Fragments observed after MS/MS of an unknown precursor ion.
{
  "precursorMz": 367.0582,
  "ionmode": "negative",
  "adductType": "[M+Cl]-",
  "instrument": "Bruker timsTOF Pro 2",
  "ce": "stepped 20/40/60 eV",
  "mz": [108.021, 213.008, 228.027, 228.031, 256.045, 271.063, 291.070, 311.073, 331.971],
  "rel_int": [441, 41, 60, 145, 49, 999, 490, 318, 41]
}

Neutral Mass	332.0896
Precursor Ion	C13H12ClF4N4O2-
Fragments	291.070 C13H9F2N4O2-; 271.063 C13H8FN4O2-; 108.021 C4H2N3O-
Formula	C13H12F4N4O2
Rdbe	8
Groups	methoxy; urea; benzene ring; pyrazole; trifluoromethyl; aryl fluoride
Smiles	COc1ccc(C(NC(=O)Nc2cc[nH]n2)C(F)(F)F)cc1F
